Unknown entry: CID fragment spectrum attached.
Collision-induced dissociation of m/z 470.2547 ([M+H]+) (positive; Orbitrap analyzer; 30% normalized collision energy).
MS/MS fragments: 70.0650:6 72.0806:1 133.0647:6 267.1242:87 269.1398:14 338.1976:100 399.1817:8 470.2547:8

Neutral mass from [M+H]+: 470.2547 - 1.0073 = 469.2474 Da.
formula_candidates=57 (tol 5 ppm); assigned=C28H31N5O2; error=-0.7 ppm; rdbe=16
Fragment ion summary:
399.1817 C24H23N4O2+, loss of pyrrolidine (C4H9N)
338.1976 C19H24N5O+, loss of C9H8O
269.1398 C15H17N4O+, loss of C13H15NO
267.1242 C15H15N4O+, loss of C13H17NO
133.0647 C9H9O+, loss of C19H23N5O
70.0650 C4H8N+, loss of C24H24N4O2; pyrrolinium (proline/pyrrolidine immonium)
Here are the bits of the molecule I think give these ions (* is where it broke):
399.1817 *Cc1cccc(Nc2ncc3c(n2)N(C2CCc4c(O)cccc42)C(=O)C3(C)C)c1
338.1976 *N1C(=O)C(C)(C)c2cnc(Nc3cccc(CN4CCCC4)c3)nc21
269.1398 *Cc1cccc(Nc2ncc3c(n2)N(*)C(=O)C3(C)C)c1
267.1242 *Cc1cccc(Nc2ncc3c(n2)N(*)C(=O)C3(C)C)c1
The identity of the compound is CC1(C)C(=O)N(C2CCc3c(O)cccc32)c2nc(Nc3cccc(CN4CCCC4)c3)ncc21, formula C28H31N5O2.
